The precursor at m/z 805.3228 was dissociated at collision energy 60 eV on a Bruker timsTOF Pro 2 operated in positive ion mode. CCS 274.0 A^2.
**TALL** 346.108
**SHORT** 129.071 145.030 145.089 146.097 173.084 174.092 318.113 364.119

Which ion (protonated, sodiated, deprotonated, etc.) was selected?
[2M+H]+
Composition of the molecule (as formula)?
C24H22N2O4
Which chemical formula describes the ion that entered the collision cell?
C48H45N4O8+
Write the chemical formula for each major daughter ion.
346.108 C21H16NO4+; 174.092 C11H12NO+; 146.097 C10H12N+; 145.089 C10H11N+
Elucidated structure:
O=C(NC1CC1)c1ccc(CN(C(=O)c2cc3ccccc3c(=O)o2)C2CC2)cc1
